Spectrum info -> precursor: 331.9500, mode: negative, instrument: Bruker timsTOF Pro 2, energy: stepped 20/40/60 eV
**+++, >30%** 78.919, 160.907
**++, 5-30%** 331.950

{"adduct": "[M-H]-", "formula": "C13H8BrN3OS", "diagnostic_ions": "78.919 = bromide", "groups": "amide, benzene ring, thiophene, aryl bromide", "smiles": "O=C(Nc1ccc2nccnc2c1)c1sccc1Br"}
